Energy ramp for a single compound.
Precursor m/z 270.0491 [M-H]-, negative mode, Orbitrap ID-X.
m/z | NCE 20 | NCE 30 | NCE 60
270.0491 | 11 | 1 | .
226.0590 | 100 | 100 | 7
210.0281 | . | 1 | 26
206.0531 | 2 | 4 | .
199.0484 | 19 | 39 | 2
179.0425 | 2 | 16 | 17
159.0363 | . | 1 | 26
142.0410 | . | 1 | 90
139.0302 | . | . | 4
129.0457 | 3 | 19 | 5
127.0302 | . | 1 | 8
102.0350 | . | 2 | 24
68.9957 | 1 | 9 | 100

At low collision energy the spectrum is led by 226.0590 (C10H7F3N3-); at high energy, 68.9957 (CF3-) takes over.
Q: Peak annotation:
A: 226.0590 C10H7F3N3-, 210.0281 C9H3F3N3-, 199.0484 C9H6F3N2-, 179.0425 C9H5F2N2-, 159.0363 C9H4FN2-, 142.0410 C8H4N3-, 129.0457 C8H5N2-, 68.9957 CF3-
Q: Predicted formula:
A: C11H8F3N3O2
Q: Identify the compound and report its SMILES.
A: O=C(O)CNc1nc(C(F)(F)F)nc2ccccc12
